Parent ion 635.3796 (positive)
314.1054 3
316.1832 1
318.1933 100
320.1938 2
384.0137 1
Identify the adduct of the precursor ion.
[2M+H]+
What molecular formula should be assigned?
C16H23N5O2
Assign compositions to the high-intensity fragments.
318.1933 C16H24N5O2+
Instrument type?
Bruker timsTOF Pro 2
Energy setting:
20 eV
CCS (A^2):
236.8
